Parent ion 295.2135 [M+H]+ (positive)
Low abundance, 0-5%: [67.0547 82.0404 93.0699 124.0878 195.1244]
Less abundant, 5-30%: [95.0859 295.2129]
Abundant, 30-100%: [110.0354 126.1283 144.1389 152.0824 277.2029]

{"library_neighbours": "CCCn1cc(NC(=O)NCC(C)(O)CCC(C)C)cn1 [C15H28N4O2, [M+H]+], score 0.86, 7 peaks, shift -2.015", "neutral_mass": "294.2056", "candidate_formulas": "C8H26N10S (-0.1 ppm), C12H27FN4O3 (-1.7 ppm), C15H26N4O2 (+2.2 ppm), C13H31N2O3P (-3.4 ppm), C8H23FN10O (+7.4 ppm); 9 CHNOPSFCl formulas within 10 ppm", "formula": "C15H26N4O2", "name": "1-[(2-hydroxycyclohexyl)methyl]-1-methyl-3-(1-propyl-1H-pyrazol-4-yl)urea", "smiles": "C(C1CCCCC1O)N(C)C(=O)Nc1cnn(CCC)c1", "instrument": "Bruker timsTOF Pro 2", "collision_energy": "stepped 20/40/60 eV", "ccs": "177.3"}
